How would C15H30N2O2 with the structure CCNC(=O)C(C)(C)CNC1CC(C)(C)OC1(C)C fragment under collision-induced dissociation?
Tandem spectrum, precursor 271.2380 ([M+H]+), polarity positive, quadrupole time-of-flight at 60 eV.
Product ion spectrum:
67.0543:280[C5H7+] 70.0651:514[C4H8N+] 72.0445:404[C3H6NO+] 72.0808:837[C4H10N+] 79.0541:279[C6H7+] 82.0651:999[C5H8N+] 87.0677:273[C4H9NO+] 96.0807:330[C6H10N+] 98.0965:575[C6H12N+] 100.0758:814[C5H10NO+] 108.0808:371[C7H10N+] 126.1277:264[C8H16N+]
